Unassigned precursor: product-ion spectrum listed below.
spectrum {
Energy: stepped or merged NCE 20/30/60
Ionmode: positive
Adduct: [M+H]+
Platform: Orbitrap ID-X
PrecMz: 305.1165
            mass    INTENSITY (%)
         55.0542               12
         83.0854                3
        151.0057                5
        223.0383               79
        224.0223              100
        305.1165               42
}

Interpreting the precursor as [M+H]+ gives M = 305.1165 - 1.0073, i.e. 304.1092 Da.
Neutral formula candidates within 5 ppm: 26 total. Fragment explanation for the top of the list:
C12H20N2O5S -0.2 ppm, 50%
C15H17ClN4O +0.4 ppm, 50%
C14H17N4O2P +1.0 ppm, 50%
C13H13FN6O2 +2.7 ppm, 50%
The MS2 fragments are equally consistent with C15H17ClN4O and with C12H20N2O5S; C15H17ClN4O is the formula (+0.4 ppm, RDBE 9).
Assigned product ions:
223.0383 C9H8ClN4O+, loss of C6H10
83.0854 C6H11+, loss of C9H7ClN4O
55.0542 C4H7+, loss of C11H11ClN4O
Annotation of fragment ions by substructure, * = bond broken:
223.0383 *NC(=O)c1ncn(-c2ccc(Cl)cc2)n1
83.0854 *C1CCCCC1
The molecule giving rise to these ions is C1CCCCC1NC(=O)c1ncn(-c2ccc(Cl)cc2)n1 (C15H17ClN4O).
